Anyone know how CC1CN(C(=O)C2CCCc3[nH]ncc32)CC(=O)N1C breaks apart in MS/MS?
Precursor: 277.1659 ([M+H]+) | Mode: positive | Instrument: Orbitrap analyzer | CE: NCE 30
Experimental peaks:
<mass_to_charge>72.0803 121.0755 129.1017 149.0705 220.1443 277.1661</mass_to_charge>
<abundance>7 100 21 6 4 10</abundance>
<ann>"C4H10N+" "C7H9N2+" "C6H13N2O+" "C8H9N2O+" "C12H18N3O+" "C14H21N4O2+"</ann>
